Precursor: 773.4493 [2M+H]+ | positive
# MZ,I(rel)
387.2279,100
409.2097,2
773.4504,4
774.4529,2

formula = C22H30N2O4
fragments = 387.2279 C22H31N2O4+
instrument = Bruker timsTOF Pro 2
collision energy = 20 eV
ccs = 282.6
